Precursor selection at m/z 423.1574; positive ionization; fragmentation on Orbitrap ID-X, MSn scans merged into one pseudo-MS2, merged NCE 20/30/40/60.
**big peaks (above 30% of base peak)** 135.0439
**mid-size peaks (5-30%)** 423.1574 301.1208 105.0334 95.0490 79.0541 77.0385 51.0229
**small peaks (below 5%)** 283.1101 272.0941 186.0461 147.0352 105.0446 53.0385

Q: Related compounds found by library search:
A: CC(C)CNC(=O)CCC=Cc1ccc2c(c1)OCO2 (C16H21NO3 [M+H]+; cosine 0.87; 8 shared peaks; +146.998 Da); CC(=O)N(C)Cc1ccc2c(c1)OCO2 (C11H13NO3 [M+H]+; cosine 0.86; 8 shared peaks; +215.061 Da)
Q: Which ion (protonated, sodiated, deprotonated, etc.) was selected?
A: [M+H]+
Q: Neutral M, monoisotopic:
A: 422.1503
Q: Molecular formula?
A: C21H19FN6O3
Q: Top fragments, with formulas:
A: 301.1208 C14H14FN6O+, 135.0439 C8H7O2+, 105.0334 C7H5O+, 95.0490 C6H7O+, 77.0385 C6H5+
Q: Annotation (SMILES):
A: OCCNc1nc(NCc2ccc3c(c2)OCO3)nc2c1cnn2-c1ccc(F)cc1
